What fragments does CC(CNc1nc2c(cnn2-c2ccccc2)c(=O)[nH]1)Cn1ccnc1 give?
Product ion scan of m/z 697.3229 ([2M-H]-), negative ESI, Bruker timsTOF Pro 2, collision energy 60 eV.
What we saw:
strong (>30%): 226.0734 [C11H8N5O-] 280.1208 [C15H14N5O-] 348.1576 [C18H18N7O-]
weak (<5%): 67.0293 [C3H3N2-] 163.0985 238.0733 [C12H8N5O-]
